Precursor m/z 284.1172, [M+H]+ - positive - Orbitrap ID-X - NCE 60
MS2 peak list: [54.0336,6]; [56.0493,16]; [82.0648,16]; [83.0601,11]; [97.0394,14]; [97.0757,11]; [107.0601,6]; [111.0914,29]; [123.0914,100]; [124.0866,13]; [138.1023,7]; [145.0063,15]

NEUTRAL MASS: 283.1103
PRECURSOR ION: C11H18N5O2S+
FRAGMENTS: 145.0063 C4H5N2O2S+, 123.0914 C7H11N2+, 111.0914 C6H11N2+
FORMULA: C11H17N5O2S
RDBE: 6
GROUPS: sulfonamide, pyrazole
SMILES: C(NS(=O)(=O)c1ccnn1C)c1c(C)nn(C)c1C
